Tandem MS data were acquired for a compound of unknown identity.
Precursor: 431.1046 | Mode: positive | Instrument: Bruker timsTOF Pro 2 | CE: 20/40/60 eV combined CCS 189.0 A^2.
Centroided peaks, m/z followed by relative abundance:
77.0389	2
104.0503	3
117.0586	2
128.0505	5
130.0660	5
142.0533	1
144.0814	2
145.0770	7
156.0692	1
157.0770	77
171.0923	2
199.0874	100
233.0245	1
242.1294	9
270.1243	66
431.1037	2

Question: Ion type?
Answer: [M+H]+
Question: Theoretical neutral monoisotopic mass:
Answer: 430.0963
Question: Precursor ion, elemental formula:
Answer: C21H21Cl2N4O2+
Question: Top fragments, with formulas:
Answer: 270.1243 C15H16N3O2+, 242.1294 C14H16N3O+, 199.0874 C12H11N2O+
Question: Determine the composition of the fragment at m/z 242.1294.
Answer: C14H16N3O+
Question: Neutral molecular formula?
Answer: C21H20Cl2N4O2
Question: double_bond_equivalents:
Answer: 13
Question: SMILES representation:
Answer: CN(CC(=O)Nc1c(Cl)cccc1Cl)C(=O)CCc1cnn(-c2ccccc2)c1
Question: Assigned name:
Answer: N-{[(2,6-dichlorophenyl)carbamoyl]methyl}-N-methyl-3-(1-phenyl-1H-pyrazol-4-yl)propanamide
